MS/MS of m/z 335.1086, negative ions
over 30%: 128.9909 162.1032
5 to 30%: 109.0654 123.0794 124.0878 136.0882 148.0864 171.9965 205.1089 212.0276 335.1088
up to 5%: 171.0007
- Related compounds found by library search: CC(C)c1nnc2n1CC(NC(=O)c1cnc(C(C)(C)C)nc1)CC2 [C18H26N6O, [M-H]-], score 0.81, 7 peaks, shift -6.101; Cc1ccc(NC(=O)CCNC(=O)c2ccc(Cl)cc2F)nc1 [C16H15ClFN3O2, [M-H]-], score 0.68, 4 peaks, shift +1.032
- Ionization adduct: [M-H]-
- Molecular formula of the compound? C16H18ClFN4O
- Major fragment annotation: 205.1089 C10H13N4O-; 171.9965 C7H4ClFNO-; 162.1032 C9H12N3-; 148.0864 C8H10N3-; 136.0882 C7H10N3-; 128.9909 C6H3ClF-; 124.0878 C6H10N3-
- Report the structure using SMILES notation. C1CC(NC(=O)c2cc(F)cc(Cl)c2)Cn2nc(C(C)C)nc21
- Which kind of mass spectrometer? Bruker timsTOF Pro 2
- Which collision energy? 40 eV
- Collision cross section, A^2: 185.7
